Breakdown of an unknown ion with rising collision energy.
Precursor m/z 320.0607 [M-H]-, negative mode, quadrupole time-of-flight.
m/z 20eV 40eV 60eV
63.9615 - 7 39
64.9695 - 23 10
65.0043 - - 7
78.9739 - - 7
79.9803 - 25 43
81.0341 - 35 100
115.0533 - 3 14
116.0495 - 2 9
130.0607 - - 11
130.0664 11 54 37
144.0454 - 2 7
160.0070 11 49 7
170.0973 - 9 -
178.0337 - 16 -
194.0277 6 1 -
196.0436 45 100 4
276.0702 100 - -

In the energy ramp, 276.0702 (C14H14NO3S-) starts as the base peak and 81.0341 (C5H5O-) ends as it.
Note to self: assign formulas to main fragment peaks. 276.0702 C14H14NO3S-, 196.0436 C9H10NO2S-, 178.0337 C9H8NOS-, 160.0070 C5H6NO3S-, 130.0664 C9H8N-, 81.0341 C5H5O-, 79.9803 H2NO2S-, 64.9695 HO2S-
Molecular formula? C15H15NO5S
Connectivity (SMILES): Cc1oc(C(=O)O)cc1S(=O)(=O)NC1CCc2ccccc21
Compound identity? 4-[(2,3-dihydro-1H-inden-1-yl)sulfamoyl]-5-methylfuran-2-carboxylic acid
